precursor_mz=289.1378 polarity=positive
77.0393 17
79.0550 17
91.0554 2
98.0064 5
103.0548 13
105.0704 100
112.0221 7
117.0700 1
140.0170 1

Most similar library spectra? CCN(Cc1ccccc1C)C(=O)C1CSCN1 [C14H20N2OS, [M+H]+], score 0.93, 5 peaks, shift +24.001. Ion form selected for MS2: [M+H]+. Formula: C16H20N2OS. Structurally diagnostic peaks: 77.0393 = phenyl. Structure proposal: CCC(NC(=O)CCc1nccs1)c1ccc(C)cc1. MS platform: Bruker timsTOF Pro 2. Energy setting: 60 eV. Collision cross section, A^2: 174.8.
